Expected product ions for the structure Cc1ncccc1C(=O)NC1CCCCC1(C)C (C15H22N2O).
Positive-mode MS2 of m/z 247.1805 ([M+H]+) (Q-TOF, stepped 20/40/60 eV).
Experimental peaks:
{"mz_array": [65.0390, 92.0501, 94.0656, 120.0451, 122.0607, 137.0718, 247.1815], "intensity_array": [5, 46, 5, 56, 6, 16, 100], "annotation": ["C5H5+", "C6H6N+", "C6H8N+", "C7H6NO+", "C7H8NO+", "C7H9N2O+", "C15H23N2O+"]}
